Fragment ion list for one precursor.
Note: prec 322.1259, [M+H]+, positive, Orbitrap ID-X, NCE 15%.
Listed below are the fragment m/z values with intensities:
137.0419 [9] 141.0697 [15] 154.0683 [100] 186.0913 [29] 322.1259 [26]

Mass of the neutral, [M+H]+ basis: 322.1259 - 1.0073 = 321.1186 Da
Taking C20H19NOS from the 25 candidates at 5 ppm (-0.3 ppm error, RDBE 12).
Reading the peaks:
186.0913 C12H12NO+, loss of C8H8S
154.0683 C8H12NS+, loss of C12H8O
141.0697 C11H9+, loss of C9H11NOS
137.0419 C8H9S+, loss of C12H11NO
Annotation: O=C(Cc1cccc2ccccc12)NCC1(c2ccsc2)CC1, C20H19NOS
